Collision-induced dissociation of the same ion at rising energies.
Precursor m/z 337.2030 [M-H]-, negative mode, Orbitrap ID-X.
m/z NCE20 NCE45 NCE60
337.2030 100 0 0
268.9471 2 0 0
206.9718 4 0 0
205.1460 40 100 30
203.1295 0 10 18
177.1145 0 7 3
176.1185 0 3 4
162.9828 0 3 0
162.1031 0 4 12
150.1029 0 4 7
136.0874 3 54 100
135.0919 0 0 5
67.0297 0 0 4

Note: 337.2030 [C20H25N4O-] is the top peak at low CE, replaced by 136.0874 [C7H10N3-] once the energy is high.
So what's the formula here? C20H26N4O. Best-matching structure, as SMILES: CC(C)c1nccc(NC2CCN(C(=O)CCc3ccccc3)C2)n1.
